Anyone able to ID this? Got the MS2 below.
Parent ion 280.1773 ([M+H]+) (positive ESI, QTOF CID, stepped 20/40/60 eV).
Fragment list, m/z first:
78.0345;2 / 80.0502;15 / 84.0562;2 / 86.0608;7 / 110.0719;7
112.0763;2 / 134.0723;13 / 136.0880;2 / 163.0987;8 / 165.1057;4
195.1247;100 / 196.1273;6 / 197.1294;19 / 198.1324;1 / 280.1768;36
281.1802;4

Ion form [M+H]+; neutral M computed as 280.1773 - 1.0073 = 279.1700.
Searched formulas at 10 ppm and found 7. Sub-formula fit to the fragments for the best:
C13H21N5O2 +1.8 ppm, 92%
C10H22FN5O3 -2.3 ppm, 92%
C11H26N3O3P -4.1 ppm, 81%
C8H22ClN9 +4.9 ppm, 71%
Result: C13H21N5O2 (+1.8 ppm, RDBE 6). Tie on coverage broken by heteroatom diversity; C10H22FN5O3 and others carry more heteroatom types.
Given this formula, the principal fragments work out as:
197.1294 C10H17N2O2+, loss of C3H5N3
195.1247 C9H15N4O+, loss of C4H7NO
163.0987 C8H11N4+, loss of C5H11NO2
134.0723 C7H8N3+, loss of C6H14N2O2
80.0502 C5H6N+, loss of C8H16N4O2
Which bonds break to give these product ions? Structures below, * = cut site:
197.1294 *C1CC(OC)CN1CC(=O)NC1CC1
195.1247 *CN1CC(OC)CC1c1nc(C)n[nH]1
163.0987 *CN1CC(*)CC1c1nc(C)n[nH]1
Conclusion: N-cyclopropyl-2-[(2S,4R)-4-methoxy-2-(3-methyl-1H-1,2,4-triazol-5-yl)pyrrolidin-1-yl]acetamide, C13H21N5O2, COC1CC(c2nc(C)n[nH]2)N(CC(=O)NC2CC2)C1.
